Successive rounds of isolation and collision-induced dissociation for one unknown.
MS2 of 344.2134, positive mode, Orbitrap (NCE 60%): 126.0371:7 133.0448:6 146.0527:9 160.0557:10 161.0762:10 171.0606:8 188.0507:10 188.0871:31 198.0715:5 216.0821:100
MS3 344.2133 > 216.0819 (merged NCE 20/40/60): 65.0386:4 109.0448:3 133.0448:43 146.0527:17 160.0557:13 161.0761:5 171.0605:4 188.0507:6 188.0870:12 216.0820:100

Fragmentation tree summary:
C20H27FN3O+ -(C7H16N2)-> C13H11FNO+
Adduct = [M+H]+
Formula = C20H26FN3O
Name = 1-[1-ETHYL-4-(4-FLUOROPHENYL)-1H-PYRROLE-2-CARBONYL]-4-PROPYLPIPERAZINE
Smiles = N1(C(=O)c2cc(-c3ccc(F)cc3)cn2CC)CCN(CCC)CC1
